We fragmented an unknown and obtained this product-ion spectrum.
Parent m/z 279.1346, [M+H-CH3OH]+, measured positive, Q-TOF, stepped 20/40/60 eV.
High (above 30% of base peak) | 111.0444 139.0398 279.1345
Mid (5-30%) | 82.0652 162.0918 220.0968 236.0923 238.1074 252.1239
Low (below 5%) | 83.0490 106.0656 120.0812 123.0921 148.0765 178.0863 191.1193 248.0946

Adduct [M+H-CH3OH]+ -> M = 279.1346 + 31.0189 = 310.1535 Da
Q: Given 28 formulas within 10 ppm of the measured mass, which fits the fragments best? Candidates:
C15H22N2O5 +2.1 ppm, 99%
C13H24F2N2O2S +2.8 ppm, 70%
C10H23ClN6O3 +4.9 ppm, 93%
C9H23N6O4P +5.5 ppm, 99%
C10H20F2N6O3 -9.5 ppm, 37%
Tie-break: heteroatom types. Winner C15H22N2O5 (+2.1 ppm, RDBE 6); runner-up C9H23N6O4P needs more element kinds.
Main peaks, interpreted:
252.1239 C13H18NO4+, loss of hydrogen cyanide (CHN)
238.1074 C12H16NO4+, loss of C2H3N
236.0923 C12H14NO4+, loss of C2H5N
220.0968 C12H14NO3+, loss of C2H5NO
162.0918 C10H12NO+, loss of C4H7NO3
139.0398 C7H7O3+, loss of C7H12N2O
120.0812 C8H10N+, loss of C6H9NO4
111.0444 C6H7O2+, loss of C8H12N2O2
82.0652 C5H8N+, loss of C9H11NO4
Bond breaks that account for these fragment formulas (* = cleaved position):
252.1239 *C1(COC)CCCN1C(=O)c1ccc(COC)o1
139.0398 *C(=O)c1ccc(COC)o1
111.0444 *c1ccc(COC)o1
These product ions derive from CNC(=O)C1(COC)CCCN1C(=O)c1ccc(COC)o1, molecular formula C15H22N2O5.
